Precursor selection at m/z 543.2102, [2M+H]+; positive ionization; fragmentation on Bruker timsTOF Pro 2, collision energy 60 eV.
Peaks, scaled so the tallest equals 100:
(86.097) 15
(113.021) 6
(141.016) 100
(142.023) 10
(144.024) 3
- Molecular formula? C13H15F2NO3
- Best-matching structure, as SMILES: CC(C)CN(CC(=O)O)C(=O)c1cc(F)ccc1F
